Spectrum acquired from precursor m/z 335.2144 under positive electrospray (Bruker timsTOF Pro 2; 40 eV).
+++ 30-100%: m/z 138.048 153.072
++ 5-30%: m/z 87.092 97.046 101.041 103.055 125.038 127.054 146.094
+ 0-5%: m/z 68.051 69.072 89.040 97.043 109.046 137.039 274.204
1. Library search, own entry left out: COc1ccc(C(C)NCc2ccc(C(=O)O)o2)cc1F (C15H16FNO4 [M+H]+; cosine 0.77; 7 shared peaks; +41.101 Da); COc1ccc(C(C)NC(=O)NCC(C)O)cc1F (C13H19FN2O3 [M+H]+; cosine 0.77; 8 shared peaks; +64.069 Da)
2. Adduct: [M+H]+
3. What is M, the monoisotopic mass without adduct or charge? 334.2057
4. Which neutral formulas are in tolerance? C19H27FN2O2 (+4.4 ppm), C14H28ClFN6 (+6.9 ppm), C22H26N2O (+7.8 ppm), C11H26F4N6O (-9.9 ppm); 23 CHNOPSFCl formulas within 10 ppm
5. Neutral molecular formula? C19H27FN2O2
6. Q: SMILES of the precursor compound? COc1cc(C(C)NC2CCN(C(=O)C3CCCC3)C2)ccc1F
